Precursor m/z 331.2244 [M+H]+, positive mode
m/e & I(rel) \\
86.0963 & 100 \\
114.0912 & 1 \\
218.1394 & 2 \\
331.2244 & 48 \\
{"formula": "C17H26N6O", "rdbe": "8", "smiles": "CCN(CC)CC(=O)N1CCN(c2nccn3nc(C)cc23)CC1", "instrument": "Bruker timsTOF Pro 2", "collision_energy": "stepped 20/40/60 eV", "ccs": "181.6"}
